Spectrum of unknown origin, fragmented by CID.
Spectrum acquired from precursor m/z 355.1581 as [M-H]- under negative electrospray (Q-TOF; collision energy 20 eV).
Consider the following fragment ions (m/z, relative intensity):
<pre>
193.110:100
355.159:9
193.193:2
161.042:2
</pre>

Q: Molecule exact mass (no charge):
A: 356.1649
Q: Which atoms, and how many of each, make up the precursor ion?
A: C19H20FN4O2-
Q: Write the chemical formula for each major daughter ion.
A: 193.110 C9H13N4O-
Q: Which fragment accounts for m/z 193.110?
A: C9H13N4O-
Q: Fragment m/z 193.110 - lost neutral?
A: C10H7FO
Q: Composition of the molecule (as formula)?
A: C19H21FN4O2
Q: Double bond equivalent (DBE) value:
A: 11
Q: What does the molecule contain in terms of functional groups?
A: amide; benzene ring; piperidine; pyrazole; aryl fluoride
Q: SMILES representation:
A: NC(=O)c1cn[nH]c1C1CCCCN1C(=O)CC=Cc1cccc(F)c1
